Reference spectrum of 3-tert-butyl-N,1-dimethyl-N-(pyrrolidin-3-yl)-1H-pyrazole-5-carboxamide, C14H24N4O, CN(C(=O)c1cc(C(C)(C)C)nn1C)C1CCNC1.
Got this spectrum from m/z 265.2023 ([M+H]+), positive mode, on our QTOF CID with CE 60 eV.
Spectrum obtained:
(165.1031 100%)
(121.0770 93%)
(122.0846 49%)
(81.0460 19%)
(94.0661 16%)
(93.0581 15%)
(109.0404 15%)
(107.0612 12%)
(80.0507 8%)
(150.0797 6%)
(82.0299 3%)
(77.0392 3%)
(81.0584 3%)
(82.0660 2%)
(104.0502 2%)
CCS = 176.7
